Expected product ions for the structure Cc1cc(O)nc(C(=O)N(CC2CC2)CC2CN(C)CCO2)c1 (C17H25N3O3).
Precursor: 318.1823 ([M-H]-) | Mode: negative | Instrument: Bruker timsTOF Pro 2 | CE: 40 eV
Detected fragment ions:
108.046  999 <C6H6NO->, 162.043  25 <C8H6N2O2->, 174.057  38 <C10H8NO2->, 175.051  70 <C9H7N2O2->, 188.060  99 <C10H8N2O2->, 189.067  186 <C10H9N2O2->, 205.097  46 <C11H13N2O2->, 243.114  49 <C14H15N2O2->
CCS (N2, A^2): 181.9
